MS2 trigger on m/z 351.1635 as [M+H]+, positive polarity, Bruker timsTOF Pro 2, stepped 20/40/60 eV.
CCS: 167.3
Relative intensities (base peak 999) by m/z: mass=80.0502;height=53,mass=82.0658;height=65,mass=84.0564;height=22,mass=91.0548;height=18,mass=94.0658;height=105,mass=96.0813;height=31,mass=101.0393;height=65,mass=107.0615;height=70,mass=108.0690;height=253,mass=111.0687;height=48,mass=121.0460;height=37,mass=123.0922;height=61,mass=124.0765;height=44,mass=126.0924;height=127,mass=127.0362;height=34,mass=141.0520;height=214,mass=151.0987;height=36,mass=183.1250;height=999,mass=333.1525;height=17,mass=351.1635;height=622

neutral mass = 350.1554
fragments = 141.0520 C8H7F2+; 127.0362 C7H5F2+; 126.0924 C7H12NO+; 96.0813 C6H10N+; 82.0658 C5H8N+
formula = C17H20F2N4O2
smiles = COC1CN(C(=O)CCc2cccc(F)c2F)CC1c1cn(C)nn1
